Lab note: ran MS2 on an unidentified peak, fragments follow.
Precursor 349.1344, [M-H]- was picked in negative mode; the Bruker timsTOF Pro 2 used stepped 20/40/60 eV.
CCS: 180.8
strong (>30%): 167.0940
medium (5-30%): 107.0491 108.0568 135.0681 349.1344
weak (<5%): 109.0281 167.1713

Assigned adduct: [M-H]-. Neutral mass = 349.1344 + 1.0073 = 350.1417 Da.
Of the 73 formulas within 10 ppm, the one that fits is C16H22N4O3S (+1.2 ppm, RDBE 8).
Main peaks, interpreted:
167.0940 C7H11N4O-, loss of C9H10O2S
135.0681 C6H7N4-, loss of C10H14O3S
108.0568 C5H6N3-, loss of C11H15NO3S
Annotated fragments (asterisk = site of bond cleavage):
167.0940 *N1CC(OC)C(c2c[nH]nn2)C1
135.0681 *C1CN(*)CC1c1c[nH]nn1
Solution: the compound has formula C16H22N4O3S and SMILES COC1CN(S(=O)(=O)Cc2c(C)cccc2C)CC1c1c[nH]nn1.
